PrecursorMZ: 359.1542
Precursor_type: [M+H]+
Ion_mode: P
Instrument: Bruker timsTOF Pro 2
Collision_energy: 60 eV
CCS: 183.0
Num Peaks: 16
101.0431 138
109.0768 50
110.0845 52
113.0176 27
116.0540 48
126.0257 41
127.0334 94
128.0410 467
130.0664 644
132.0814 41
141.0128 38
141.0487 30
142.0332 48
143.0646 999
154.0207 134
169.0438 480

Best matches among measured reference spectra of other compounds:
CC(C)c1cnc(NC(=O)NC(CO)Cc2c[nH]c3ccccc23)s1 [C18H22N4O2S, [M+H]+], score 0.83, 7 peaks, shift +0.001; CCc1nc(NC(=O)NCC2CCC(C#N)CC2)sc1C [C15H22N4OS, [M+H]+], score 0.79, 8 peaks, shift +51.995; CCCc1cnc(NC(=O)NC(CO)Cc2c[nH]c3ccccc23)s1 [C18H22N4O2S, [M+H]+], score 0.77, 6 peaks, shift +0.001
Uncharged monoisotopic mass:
358.1463
Which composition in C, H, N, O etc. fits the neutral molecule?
C18H22N4O2S
What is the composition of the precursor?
C18H23N4O2S+
Assigned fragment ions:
169.0438 C7H9N2OS+, 154.0207 C6H6N2OS+, 143.0646 C6H11N2S+, 132.0814 C9H10N+, 130.0664 C9H8N+, 128.0410 C5H8N2S+, 127.0334 C5H7N2S+, 126.0257 C5H6N2S+
SMILES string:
CCc1nc(NC(=O)NC(CO)Cc2c[nH]c3ccccc23)sc1C
